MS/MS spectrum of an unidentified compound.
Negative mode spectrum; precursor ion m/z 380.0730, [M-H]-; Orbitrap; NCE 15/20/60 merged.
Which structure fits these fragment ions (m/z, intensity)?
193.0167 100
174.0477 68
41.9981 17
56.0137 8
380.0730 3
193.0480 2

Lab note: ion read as [M-H]-, so M = 380.0730 + 1.0073 = 381.0803 Da.
With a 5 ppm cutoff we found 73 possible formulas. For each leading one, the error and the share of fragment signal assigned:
C16H14ClF2N5O2 -0.3 ppm, 100%
C10H16ClN7O7 +0.8 ppm, 100%
C14H10F3N7O3 +1.5 ppm, 100%
Equally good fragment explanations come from C16H14ClF2N5O2 and C10H16ClN7O7. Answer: C16H14ClF2N5O2, with -0.3 ppm error and RDBE 11.
Fragment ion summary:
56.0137 C2H2NO-, loss of C14H11ClF2N4O
41.9981 CNO-, loss of C15H13ClF2N4O; cyanate
Cleaved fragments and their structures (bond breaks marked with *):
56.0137 *CNC(*)=O
The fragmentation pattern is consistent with Cn1cc(C(=O)NCCc2nc(-c3ccc(Cl)cc3)no2)c(C(F)F)n1, formula C16H14ClF2N5O2.
